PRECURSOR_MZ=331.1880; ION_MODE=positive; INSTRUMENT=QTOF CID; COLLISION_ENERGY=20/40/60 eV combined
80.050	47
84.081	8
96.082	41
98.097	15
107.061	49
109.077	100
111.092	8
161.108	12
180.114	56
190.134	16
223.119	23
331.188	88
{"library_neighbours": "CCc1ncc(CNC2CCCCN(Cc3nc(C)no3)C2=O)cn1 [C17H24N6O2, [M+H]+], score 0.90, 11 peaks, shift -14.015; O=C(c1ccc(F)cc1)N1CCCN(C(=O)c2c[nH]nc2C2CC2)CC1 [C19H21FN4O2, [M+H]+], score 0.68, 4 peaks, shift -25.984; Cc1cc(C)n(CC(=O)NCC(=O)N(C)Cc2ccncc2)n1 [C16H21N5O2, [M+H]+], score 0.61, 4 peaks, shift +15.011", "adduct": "[M+H]+", "formula": "C16H22N6O2", "fragments": "180.114 C9H14N3O+, 109.077 C6H9N2+, 107.061 C6H7N2+, 96.082 C6H10N+, 80.050 C5H6N+", "smiles": "Cc1ncc(CNC2CCCCN(Cc3nc(C)no3)C2=O)cn1", "name": "1-[(3-methyl-1,2,4-oxadiazol-5-yl)methyl]-3-{[(2-methylpyrimidin-5-yl)methyl]amino}azepan-2-one"}
